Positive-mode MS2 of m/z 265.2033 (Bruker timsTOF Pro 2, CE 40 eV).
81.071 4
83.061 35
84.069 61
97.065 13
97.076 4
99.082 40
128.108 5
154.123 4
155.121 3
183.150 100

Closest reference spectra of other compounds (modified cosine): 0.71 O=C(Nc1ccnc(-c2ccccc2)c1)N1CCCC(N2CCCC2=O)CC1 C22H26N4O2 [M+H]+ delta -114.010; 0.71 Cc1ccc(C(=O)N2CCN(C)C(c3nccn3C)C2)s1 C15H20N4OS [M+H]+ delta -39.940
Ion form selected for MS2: [M+H]+
Formulas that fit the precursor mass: C11H25FN4O2 (-0.5 ppm), C12H29N2O2P (-2.4 ppm), C14H24N4O (+3.8 ppm); 7 CHNOPSFCl formulas within 10 ppm
Formula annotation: C14H24N4O
Compound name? 2-(1-methyl-1H-imidazol-2-yl)-1-[(oxan-4-yl)methyl]piperazine
Propose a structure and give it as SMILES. c1(C2CNCCN2CC2CCOCC2)nccn1C
